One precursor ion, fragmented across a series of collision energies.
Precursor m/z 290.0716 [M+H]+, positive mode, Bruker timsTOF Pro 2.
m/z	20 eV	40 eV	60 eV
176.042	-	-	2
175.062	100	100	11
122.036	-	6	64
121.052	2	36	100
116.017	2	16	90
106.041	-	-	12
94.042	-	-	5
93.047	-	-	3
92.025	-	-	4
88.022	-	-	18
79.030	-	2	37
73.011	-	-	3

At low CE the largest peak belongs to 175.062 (C8H7N4O+); by high CE, 121.052 (C5H5N4+) is largest.
FORMULA: C12H11N5O2S
SMILES: c1cncc(-c2noc(CCn3c(C)csc3=O)n2)n1
